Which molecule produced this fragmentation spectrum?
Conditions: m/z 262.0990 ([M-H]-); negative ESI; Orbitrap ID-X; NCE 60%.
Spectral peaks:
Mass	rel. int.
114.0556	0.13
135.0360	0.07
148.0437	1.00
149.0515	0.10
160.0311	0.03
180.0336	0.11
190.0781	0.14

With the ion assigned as [M-H]-, the free molecule has mass 262.0990 + 1.0073 = 263.1063.
Candidate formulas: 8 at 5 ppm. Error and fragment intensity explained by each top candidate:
C16H13N3O +1.6 ppm, 11%
C13H14FN3O2 -2.8 ppm, 100%
C14H18NO2P -4.7 ppm, 24%
In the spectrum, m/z 148.0437 is attributed to C8H5FN2- from C13H14FN3O2, which C14H18NO2P cannot reproduce.
We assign C13H14FN3O2, which fits the MS/MS peaks best (-2.8 ppm; RDBE = 8).
With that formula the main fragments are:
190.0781 C10H9FN3-, loss of C3H4O2
149.0515 C8H6FN2-, loss of C5H7NO2
148.0437 C8H5FN2-, loss of C5H8NO2
135.0360 C7H4FN2-, loss of C6H9NO2
114.0556 C5H8NO2-, loss of C8H5FN2
Here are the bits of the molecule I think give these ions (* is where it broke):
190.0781 *CCN(*)Cc1nc2c(F)cccc2[nH]1
149.0515 *Cc1nc2c(F)cccc2[nH]1
148.0437 *Cc1nc2c(F)cccc2[nH]1
135.0360 *c1nc2c(F)cccc2[nH]1
It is (2R)-1-[(4-fluoro-1H-1,3-benzodiazol-2-yl)methyl]pyrrolidine-2-carboxylic acid, C13H14FN3O2; SMILES string c1ccc(F)c2nc(CN3CCCC3C(=O)O)[nH]c12.
